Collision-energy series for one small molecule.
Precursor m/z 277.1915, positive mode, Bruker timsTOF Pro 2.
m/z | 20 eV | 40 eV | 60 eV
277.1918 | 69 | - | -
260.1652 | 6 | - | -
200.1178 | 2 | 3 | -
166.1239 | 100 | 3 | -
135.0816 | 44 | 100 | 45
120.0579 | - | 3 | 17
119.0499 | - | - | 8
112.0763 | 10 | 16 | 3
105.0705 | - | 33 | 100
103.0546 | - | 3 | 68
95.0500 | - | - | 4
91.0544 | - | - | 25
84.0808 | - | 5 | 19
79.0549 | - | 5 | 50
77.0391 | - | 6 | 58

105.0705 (C8H9+) becomes the base peak at high energy, while 166.1239 (C10H16NO+) holds that role at low energy.
adduct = [M+H]+
formula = C16H24N2O2
smiles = C(=O)(C1CCC(N)C1)N(C)CCc1ccccc1OC
